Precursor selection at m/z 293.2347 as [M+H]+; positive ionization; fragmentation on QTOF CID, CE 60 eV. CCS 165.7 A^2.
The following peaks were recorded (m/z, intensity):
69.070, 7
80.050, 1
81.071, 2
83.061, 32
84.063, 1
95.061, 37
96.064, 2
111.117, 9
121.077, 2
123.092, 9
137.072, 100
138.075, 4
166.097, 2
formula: C16H28N4O
groups: amide, secondary amine, pyrazole
smiles: CC1CCC(NCC(Cc2cnn(C)c2)C(N)=O)C(C)C1
